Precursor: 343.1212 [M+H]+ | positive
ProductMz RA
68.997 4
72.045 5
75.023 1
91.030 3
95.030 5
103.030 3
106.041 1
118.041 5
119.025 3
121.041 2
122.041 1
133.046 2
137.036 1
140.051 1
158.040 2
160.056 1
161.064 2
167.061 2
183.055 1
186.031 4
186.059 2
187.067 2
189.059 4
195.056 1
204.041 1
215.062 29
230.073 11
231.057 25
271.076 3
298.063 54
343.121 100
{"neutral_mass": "342.1128", "candidate_formulas": "C9H17ClF2N8O2 (+2.4 ppm), C17H15FN4O3 (+3.2 ppm), C10H23N4O5PS (+3.6 ppm), C15H23N2O3PS (-8.1 ppm), C16H23ClN2O2S (-8.6 ppm); 74 CHNOPSFCl formulas within 10 ppm", "formula": "C17H15FN4O3", "precursor_ion": "C17H16FN4O3+", "fragments": "298.063 C15H9FN3O3+, 230.073 C12H9FN3O+, 95.030 C6H4F+, 72.045 C3H6NO+", "smiles": "CN(C)C(=O)Cc1nc(-c2ccc(Oc3ccc(F)cc3)nc2)no1", "name": "2-{3-[6-(4-fluorophenoxy)pyridin-3-yl]-1,2,4-oxadiazol-5-yl}-N,N-dimethylacetamide", "instrument": "Bruker timsTOF Pro 2", "collision_energy": "stepped 20/40/60 eV", "ccs": "188.0"}
